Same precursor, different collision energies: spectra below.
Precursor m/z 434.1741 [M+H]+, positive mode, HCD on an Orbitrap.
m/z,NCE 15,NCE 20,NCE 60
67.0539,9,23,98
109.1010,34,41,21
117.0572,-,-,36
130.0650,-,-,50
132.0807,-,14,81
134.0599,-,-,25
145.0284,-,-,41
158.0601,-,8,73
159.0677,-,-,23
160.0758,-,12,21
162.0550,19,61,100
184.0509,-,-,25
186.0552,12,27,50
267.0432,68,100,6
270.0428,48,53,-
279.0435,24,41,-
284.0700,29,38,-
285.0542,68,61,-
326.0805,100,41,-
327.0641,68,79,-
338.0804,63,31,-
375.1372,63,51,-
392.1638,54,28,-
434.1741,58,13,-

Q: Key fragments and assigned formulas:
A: 392.1638 C19H26N3O4S+, 375.1372 C19H23N2O4S+, 338.0804 C14H16N3O5S+, 326.0805 C13H16N3O5S+, 284.0700 C11H14N3O4S+, 279.0435 C12H11N2O4S+, 267.0432 C11H11N2O4S+, 186.0552 C11H8NO2+
Q: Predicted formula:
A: C21H27N3O5S
Q: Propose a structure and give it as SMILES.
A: COc1ccc(-c2c(C)noc2NC(C)=O)cc1S(=O)(=O)NCCC1=CCCCC1
Q: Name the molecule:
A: N-[4-(3-{[2-(CYCLOHEX-1-EN-1-YL)ETHYL]SULFAMOYL}-4-METHOXYPHENYL)-3-METHYL-1,2-OXAZOL-5-YL]ACETAMIDE
